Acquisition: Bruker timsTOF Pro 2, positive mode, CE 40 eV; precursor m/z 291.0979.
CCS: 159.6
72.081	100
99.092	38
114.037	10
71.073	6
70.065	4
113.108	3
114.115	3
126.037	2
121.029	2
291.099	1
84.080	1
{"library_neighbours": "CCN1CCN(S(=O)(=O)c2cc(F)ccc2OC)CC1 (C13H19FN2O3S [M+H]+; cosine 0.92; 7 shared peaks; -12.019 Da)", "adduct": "[M+H]+", "formula": "C12H16F2N2O2S", "smiles": "CCN1CCN(S(=O)(=O)c2ccc(F)c(F)c2)CC1"}
